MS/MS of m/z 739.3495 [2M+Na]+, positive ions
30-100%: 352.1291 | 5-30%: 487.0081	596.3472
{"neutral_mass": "358.1805", "formula": "C19H23FN4O2", "precursor_ion": "C38H46F2N8NaO4+", "instrument": "Bruker timsTOF Pro 2", "collision_energy": "60 eV", "ccs": "263.3"}
